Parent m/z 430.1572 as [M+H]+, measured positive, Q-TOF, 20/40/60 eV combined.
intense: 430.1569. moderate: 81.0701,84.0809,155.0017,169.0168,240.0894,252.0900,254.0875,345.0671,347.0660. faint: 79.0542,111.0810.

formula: C19H28ClN3O4S
smiles: CS(=O)(=O)CC1(CNc2ncc(C(=O)N3CCCCC3)cc2Cl)CCOCC1
name: 3-chloro-N-{[4-(methanesulfonylmethyl)oxan-4-yl]methyl}-5-(piperidine-1-carbonyl)pyridin-2-amine
